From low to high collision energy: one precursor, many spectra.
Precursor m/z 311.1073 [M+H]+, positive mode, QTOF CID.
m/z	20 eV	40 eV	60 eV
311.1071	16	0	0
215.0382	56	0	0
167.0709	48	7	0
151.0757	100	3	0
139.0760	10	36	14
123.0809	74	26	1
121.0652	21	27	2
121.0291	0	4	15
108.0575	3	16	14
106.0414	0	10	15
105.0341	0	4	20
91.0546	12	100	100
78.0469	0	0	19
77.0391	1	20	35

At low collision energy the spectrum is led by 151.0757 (C9H11O2+); at high energy, 91.0546 (C7H7+) takes over.
What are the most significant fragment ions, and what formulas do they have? 215.0382 C9H11O4S+; 151.0757 C9H11O2+; 139.0760 C8H11O2+; 123.0809 C8H11O+; 121.0652 C8H9O+; 108.0575 C7H8O+; 106.0414 C7H6O+; 105.0341 C7H5O+
Best-fit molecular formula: C14H18N2O4S
Output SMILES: COc1cc(S(=O)(=O)n2nc(C)cc2C)c(OC)cc1C
